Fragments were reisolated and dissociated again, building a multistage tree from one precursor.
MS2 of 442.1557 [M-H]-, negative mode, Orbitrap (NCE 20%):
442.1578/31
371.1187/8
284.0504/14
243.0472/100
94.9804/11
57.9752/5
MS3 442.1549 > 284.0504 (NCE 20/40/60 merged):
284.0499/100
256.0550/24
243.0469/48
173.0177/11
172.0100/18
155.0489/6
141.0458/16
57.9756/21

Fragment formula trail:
C21H24N5O4S- -(C7H14N2O2)-> C14H10N3O2S-
Question: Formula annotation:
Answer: C21H25N5O4S
Question: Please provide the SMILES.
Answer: CCOC(=O)N1CCN(C(=O)CSc2nc3c([nH]c4ccccc43)c(=O)n2CC)CC1
